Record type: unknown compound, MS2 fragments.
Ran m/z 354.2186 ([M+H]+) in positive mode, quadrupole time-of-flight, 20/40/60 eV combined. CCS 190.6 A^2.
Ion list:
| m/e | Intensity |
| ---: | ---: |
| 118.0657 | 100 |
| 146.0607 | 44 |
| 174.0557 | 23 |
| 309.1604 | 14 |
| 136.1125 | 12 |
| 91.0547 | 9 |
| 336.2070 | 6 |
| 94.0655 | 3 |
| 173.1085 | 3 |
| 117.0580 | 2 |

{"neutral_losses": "H2O (water) to 336.2070; C2H7N (dimethylamine or ethylamine) to 309.1604", "formula": "C21H27N3O2", "groups": "amide; aniline nitrogen; benzene ring", "smiles": "CC(C)N(C(=O)CNc1ccccc1CC(=O)N(C)C)c1ccccc1"}
